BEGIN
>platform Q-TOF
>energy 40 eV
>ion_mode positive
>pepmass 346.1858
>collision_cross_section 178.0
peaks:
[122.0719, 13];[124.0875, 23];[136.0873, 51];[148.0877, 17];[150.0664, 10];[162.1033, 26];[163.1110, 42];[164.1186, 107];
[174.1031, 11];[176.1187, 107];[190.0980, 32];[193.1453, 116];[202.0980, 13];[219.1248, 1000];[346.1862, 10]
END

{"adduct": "[M+H]+", "formula": "C15H22F3N5O", "smiles": "CCC(NC(=O)N1CCCC(c2nnc3n2CCC3)C1)C(F)(F)F"}
